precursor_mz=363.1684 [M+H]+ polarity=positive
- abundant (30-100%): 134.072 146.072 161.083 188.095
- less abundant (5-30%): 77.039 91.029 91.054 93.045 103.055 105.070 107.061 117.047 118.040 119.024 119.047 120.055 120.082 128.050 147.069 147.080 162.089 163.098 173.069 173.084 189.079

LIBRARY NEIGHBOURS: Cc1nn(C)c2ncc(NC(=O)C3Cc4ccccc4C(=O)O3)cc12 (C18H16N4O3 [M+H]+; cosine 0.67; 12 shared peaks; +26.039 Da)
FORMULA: C18H18N8O
DIAGNOSTIC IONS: 91.054 = benzyl/tropylium; 77.039 = phenyl
GROUPS: amide; benzene ring; pyridine; pyrazole
SMILES: Cc1nn(C)c2ncc(NC(=O)C(Cc3ccccc3)n3cnnn3)cc12
INSTRUMENT: Bruker timsTOF Pro 2
COLLISION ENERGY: 60 eV
CCS: 194.7
